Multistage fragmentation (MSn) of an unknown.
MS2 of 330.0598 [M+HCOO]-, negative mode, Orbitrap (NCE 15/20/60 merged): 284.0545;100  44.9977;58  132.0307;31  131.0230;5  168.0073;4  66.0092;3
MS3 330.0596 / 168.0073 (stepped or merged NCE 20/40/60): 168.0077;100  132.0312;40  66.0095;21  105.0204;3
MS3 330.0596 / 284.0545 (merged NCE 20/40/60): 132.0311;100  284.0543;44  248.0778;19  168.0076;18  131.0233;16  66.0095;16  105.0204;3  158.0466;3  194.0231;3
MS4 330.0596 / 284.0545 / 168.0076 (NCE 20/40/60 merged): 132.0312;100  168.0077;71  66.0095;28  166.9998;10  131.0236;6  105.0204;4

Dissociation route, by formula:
C11H13ClN5O5-, minus CH2O2 gives C10H11ClN5O3-, minus C5H8O3 gives C5H3ClN5-
1. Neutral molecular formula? C10H12ClN5O3
2. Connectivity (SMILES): Nc1nc(Cl)nc2c1ncn2C1CC(O)C(CO)O1
3. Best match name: Cladribine
